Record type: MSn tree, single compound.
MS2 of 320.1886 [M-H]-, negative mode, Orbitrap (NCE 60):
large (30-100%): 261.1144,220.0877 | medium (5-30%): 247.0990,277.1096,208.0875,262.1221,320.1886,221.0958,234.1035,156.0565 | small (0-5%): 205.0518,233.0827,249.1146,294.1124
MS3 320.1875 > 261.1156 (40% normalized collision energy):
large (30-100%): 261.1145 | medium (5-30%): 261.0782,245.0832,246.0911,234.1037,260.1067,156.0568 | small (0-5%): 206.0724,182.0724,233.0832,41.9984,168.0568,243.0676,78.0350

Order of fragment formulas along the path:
C19H22N5- -(C3H9N)-> C16H13N4-
{"formula": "C19H23N5", "smiles": "CC(C)c1cc(NCCN(C)C)n2c(nc3ccccc32)c1C#N"}
